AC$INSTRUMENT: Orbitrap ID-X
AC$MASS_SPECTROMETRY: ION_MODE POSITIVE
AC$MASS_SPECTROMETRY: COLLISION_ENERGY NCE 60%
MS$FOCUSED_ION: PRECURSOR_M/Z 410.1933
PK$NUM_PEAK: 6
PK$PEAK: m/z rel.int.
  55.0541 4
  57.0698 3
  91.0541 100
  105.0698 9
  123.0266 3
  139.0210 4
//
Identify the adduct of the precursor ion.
[M+H]+
What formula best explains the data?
C20H31N3O2S2
What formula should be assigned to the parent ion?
C20H32N3O2S2+
Which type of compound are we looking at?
Benzene and substituted derivatives / Benzenesulfonamides
Detected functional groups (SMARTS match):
sulfonamide; benzene ring; long alkyl chain
Compound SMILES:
CCCCCCCCCCCCc1ccc(S(=O)(=O)Nc2nncs2)cc1
